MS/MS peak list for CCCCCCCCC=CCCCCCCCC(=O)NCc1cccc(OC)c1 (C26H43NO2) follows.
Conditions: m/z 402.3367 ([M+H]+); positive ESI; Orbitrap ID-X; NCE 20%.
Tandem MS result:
abundant: 121.064 [C8H9O+]; 402.336 [C26H44NO2+] | less abundant: 138.091 [C8H12NO+]
